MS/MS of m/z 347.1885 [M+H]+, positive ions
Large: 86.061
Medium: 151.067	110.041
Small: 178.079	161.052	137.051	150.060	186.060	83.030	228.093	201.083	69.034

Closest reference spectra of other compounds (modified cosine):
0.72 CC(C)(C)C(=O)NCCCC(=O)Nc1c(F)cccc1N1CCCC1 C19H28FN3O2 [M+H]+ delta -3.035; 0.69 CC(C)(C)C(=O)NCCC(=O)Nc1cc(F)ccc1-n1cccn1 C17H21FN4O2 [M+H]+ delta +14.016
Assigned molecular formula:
C18H23FN4O2
Q: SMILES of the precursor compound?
CC(C)(C)C(=O)NCCCC(=O)Nc1cc(F)ccc1-n1cccn1
Instrument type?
Bruker timsTOF Pro 2
Which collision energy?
60 eV
Collision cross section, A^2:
183.4
